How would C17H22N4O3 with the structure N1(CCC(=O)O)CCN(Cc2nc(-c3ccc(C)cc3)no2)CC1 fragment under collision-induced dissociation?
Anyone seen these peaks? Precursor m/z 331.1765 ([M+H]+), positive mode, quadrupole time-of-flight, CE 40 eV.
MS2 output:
171.113 | 27.8% (C8H15N2O2+)
156.090 | 8.5% (C7H12N2O2+)
128.071 | 23.9% (C6H10NO2+)
127.124 | 100.0% (C7H15N2+)
112.100 | 7.5% (C6H12N2+)
111.092 | 19.1% (C6H11N2+)
98.084 | 78.9% (C5H10N2+)
97.077 | 5.5% (C5H9N2+)
86.061 | 5.7% (C4H8NO+)
84.081 | 53.4% (C5H10N+)
83.060 | 2.7% (C4H7N2+)
70.066 | 15.4% (C4H8N+)
Ion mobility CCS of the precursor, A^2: 187.0
